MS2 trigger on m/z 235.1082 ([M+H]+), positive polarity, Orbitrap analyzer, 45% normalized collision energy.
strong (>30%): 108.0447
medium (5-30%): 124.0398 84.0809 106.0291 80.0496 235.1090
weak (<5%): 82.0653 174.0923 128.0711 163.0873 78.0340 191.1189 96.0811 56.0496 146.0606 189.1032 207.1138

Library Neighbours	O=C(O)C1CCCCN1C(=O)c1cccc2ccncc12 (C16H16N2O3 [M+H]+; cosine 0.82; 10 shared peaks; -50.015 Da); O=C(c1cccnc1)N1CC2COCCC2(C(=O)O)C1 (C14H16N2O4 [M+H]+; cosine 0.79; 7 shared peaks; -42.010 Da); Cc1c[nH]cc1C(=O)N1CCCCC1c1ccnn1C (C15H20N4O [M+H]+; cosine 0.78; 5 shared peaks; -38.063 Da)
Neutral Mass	234.1004
Formula	C12H14N2O3
Smiles	O=C(O)C1CCCCN1C(=O)c1cccnc1
